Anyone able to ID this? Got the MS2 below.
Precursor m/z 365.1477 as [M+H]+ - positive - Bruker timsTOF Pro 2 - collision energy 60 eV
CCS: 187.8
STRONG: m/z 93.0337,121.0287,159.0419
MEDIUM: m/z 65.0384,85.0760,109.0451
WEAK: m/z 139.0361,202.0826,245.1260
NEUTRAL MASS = 364.1399
PRECURSOR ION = C19H20F3N2O2+
FORMULA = C19H19F3N2O2
GROUPS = amide; phenol; tertiary amine; benzene ring; piperazine; trifluoromethyl
SMILES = O=C(c1ccccc1O)N1CCN(Cc2ccc(C(F)(F)F)cc2)CC1
